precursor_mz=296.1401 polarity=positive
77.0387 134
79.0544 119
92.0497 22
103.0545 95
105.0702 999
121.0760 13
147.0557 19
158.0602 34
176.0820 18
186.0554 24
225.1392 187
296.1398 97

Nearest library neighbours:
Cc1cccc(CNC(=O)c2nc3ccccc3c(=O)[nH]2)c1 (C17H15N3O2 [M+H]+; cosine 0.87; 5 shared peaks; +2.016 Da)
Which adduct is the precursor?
[M+H-NH3]+
Candidate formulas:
C14H21FN4O3 (-1.3 ppm), C17H20N4O2 (+2.4 ppm), C15H25N2O3P (-2.9 ppm), C13H26ClFN2O3 (-7.1 ppm); 32 CHNOPSFCl formulas within 10 ppm
Empirical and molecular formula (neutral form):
C17H20N4O2
Functional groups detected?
amide, imide, tertiary amine, urea, benzene ring, pyridine
Identify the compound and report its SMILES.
Cc1cccc(CN(CC(=O)NC(N)=O)Cc2ccccn2)c1
So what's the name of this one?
(2-{[(3-methylphenyl)methyl][(pyridin-2-yl)methyl]amino}acetyl)urea
Instrument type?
Bruker timsTOF Pro 2
Collision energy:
stepped 20/40/60 eV
Collision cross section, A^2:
163.9
